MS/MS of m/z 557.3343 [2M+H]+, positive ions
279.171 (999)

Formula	C15H22N2O3
Fragments	279.171 C15H23N2O3+
Rdbe	6
Instrument	Bruker timsTOF Pro 2
Collision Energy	20 eV
Ccs	231.2
